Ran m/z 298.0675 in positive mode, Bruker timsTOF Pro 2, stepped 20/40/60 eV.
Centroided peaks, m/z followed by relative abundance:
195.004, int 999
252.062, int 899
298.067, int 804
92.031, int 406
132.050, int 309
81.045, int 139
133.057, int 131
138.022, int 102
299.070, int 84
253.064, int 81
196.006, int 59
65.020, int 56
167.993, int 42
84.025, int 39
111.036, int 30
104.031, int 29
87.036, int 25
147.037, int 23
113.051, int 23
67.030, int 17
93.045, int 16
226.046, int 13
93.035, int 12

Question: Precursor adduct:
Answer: [M+H]+
Question: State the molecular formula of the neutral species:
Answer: C9H13F2N3O4S
Question: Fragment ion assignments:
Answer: 252.062 C8H12F2N3O2S+, 195.004 C5H5F2N2O2S+, 138.022 C3H8NO3S+, 81.045 C4H5N2+, 65.020 C2H3F2+
Question: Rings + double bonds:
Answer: 4
Question: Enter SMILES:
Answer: CC(C(=O)O)N(C)S(=O)(=O)c1cnn(CC(F)F)c1
Question: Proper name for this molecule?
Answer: 2-[N-methyl-1-(2,2-difluoroethyl)-1H-pyrazole-4-sulfonamido]propanoic acid
